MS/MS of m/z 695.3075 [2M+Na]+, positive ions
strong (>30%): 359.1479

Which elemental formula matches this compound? C19H20N4O2. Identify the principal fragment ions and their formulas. 359.1479 C19H20N4NaO2+. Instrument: Bruker timsTOF Pro 2. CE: 40 eV. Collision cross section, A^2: 257.3.
